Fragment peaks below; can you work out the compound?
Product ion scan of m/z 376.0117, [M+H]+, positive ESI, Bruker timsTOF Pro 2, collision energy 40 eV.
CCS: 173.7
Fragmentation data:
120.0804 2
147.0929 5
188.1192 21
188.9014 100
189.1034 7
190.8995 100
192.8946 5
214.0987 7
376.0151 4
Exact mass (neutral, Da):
375.0041
Which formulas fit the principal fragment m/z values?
214.0987 C12H12N3O+, 188.9014 C5H2BrOS+, 188.1192 C11H14N3+
The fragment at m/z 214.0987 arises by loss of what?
C4H3BrS
Formula:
C16H14BrN3OS
double_bond_equivalents:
11
Connectivity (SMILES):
Cc1ccc(-n2nc(C)cc2NC(=O)c2sccc2Br)cc1
